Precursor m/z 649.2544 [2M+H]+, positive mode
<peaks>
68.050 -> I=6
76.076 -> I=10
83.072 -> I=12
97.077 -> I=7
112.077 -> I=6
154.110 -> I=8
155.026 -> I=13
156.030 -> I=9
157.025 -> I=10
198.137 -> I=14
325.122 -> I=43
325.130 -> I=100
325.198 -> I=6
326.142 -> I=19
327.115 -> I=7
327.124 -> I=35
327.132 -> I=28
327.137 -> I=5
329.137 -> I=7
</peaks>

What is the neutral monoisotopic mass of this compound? 324.1241
Which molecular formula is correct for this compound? C16H21ClN2O3
Ring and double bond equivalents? 7
Inferred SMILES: CC(Oc1cccc(Cl)c1)C(=O)N1CC2OCCN(C)C2C1
MS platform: Bruker timsTOF Pro 2
Which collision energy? stepped 20/40/60 eV
